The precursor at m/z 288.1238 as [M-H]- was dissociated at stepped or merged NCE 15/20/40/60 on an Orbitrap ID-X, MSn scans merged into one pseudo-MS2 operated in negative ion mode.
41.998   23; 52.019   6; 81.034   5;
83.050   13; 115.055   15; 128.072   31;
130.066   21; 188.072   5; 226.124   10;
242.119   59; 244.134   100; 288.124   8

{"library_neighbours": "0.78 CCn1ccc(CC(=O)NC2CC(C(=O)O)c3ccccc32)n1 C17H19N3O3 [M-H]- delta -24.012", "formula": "C16H19NO4", "fragments": "244.134 C15H18NO2-, 242.119 C15H16NO2-, 130.066 C9H8N-, 128.072 C6H10NO2-, 41.998 CNO-", "neutral_losses": "CO2 (carbon dioxide) to 244.134, CH2O2 (formic acid (or H2O + CO)) to 242.119", "diagnostic_ions": "41.998 = cyanate", "groups": "carboxylic acid, amide, benzene ring", "name": "1-(oxane-2-amido)-2,3-dihydro-1H-indene-1-carboxylic acid", "smiles": "O=C(NC1(C(=O)O)CCc2ccccc21)C1CCCCO1"}
